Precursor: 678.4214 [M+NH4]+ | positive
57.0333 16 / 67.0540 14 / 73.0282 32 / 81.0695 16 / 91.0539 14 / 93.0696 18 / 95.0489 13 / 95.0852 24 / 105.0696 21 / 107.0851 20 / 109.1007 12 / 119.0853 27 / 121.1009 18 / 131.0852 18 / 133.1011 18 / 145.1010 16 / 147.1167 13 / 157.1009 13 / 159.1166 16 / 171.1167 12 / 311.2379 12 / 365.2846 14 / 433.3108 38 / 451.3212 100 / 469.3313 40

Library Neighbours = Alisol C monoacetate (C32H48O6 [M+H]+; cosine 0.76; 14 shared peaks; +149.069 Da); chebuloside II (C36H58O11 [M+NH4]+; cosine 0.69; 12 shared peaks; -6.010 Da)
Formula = C37H56O10
Class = Cycloartanols and derivatives
Np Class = Terpenoids > Triterpenoids > Cycloartane triterpenoids
Smiles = CC(=O)OC1CC23CC24CCC(OC2OCC(O)C(O)C2O)C(C)(C)C4CCC3C2(C)CC3OC4(CC(C)C3C12C)OCC1(C)OC14
Main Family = Ranunculaceae
Instrument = Orbitrap ID-X
Collision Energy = NCE 15/20/60 merged
